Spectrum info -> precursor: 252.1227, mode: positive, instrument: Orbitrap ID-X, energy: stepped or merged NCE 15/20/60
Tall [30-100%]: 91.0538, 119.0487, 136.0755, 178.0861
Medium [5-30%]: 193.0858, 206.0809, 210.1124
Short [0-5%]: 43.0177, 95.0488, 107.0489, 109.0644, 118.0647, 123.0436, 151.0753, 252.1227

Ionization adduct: [M+H]+. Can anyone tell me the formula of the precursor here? C13H18NO4+. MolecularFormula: C13H17NO4. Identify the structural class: Organic acids and derivatives > Carboxylic acids and derivatives > Amino acids, peptides, and analogues. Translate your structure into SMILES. CCOC(=O)C(Cc1ccc(O)cc1)NC(C)=O.
